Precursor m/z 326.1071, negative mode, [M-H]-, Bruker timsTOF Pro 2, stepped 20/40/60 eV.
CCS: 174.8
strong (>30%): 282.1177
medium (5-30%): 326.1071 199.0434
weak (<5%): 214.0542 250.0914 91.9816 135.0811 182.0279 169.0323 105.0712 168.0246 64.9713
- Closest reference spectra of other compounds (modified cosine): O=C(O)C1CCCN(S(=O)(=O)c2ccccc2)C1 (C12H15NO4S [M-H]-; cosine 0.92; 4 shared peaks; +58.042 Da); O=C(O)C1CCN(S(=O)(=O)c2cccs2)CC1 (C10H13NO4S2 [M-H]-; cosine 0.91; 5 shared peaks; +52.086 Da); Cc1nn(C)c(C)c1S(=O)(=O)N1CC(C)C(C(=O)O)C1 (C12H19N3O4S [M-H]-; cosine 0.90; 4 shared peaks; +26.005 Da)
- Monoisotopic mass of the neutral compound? 327.1140
- Best-fit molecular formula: C15H21NO5S
- Major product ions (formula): 282.1177 C14H20NO3S-; 214.0542 C9H12NO3S-; 199.0434 C9H11O3S-
- Hydrogen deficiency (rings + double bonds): 6
- What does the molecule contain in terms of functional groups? carboxylic acid, methoxy, sulfonamide, benzene ring, pyrrolidine
- SMILES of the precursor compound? COc1cc(C)cc(C)c1S(=O)(=O)N1CC(C)C(C(=O)O)C1
